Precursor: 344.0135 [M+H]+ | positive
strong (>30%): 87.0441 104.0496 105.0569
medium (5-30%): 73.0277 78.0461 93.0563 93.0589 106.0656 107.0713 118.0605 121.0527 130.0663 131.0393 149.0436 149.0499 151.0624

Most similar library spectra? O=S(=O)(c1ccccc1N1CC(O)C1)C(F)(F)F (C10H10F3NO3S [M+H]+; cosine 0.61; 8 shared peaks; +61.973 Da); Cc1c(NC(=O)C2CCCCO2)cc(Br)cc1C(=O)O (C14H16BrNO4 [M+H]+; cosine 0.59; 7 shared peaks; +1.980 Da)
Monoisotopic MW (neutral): 343.0055
Predicted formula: C13H14BrNO5
Elucidated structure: Cc1c(NC(=O)C2COCCO2)cc(Br)cc1C(=O)O
Instrument: Bruker timsTOF Pro 2
Which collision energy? 60 eV
CCS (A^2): 171.2
